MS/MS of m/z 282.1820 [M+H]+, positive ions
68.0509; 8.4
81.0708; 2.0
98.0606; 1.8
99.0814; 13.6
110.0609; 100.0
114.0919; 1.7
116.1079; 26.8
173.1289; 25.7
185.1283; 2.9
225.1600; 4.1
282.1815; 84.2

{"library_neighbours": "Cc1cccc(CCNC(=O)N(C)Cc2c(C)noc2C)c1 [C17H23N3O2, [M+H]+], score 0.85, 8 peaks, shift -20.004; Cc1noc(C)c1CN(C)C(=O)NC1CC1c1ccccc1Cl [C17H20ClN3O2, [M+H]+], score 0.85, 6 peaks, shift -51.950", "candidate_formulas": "C14H23N3O3 (+2.8 ppm), C12H25F2N3S (+3.6 ppm), C9H24ClN7O (+5.8 ppm), C8H24N7O2P (+6.5 ppm); 11 CHNOPSFCl formulas within 10 ppm", "formula": "C14H23N3O3", "smiles": "Cc1noc(C)c1CN(C)C(=O)NC(C)C1CCCO1", "instrument": "Bruker timsTOF Pro 2", "collision_energy": "stepped 20/40/60 eV", "ccs": "163.2"}
